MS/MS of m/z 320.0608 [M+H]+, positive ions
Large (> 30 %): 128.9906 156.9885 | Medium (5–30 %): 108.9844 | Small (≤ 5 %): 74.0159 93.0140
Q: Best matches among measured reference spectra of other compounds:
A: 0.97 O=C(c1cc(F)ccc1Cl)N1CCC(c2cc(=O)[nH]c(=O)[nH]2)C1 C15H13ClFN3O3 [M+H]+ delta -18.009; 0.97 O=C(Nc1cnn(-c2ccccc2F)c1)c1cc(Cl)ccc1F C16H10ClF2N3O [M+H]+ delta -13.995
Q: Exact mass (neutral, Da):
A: 319.0524
Q: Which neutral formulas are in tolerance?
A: C12H12ClF2N3O3 (0.0 ppm), C10H8F3N5O4 (+2.1 ppm), C15H11ClFN3O2 (+3.6 ppm), C11H17Cl2F2NO3 (-5.7 ppm); 70 CHNOPSFCl formulas within 10 ppm
Q: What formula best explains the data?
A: C15H11ClFN3O2
Q: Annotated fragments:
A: 128.9906 C6H3ClF+, 108.9844 C6H2Cl+
Q: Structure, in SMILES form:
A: c12c(NC(=O)c3ccc(F)cc3Cl)ncnc1oc(C)c2C
Q: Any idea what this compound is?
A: 2-chloro-N-{5,6-dimethylfuro[2,3-d]pyrimidin-4-yl}-4-fluorobenzamide
Q: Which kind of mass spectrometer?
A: Bruker timsTOF Pro 2
Q: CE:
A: 60 eV
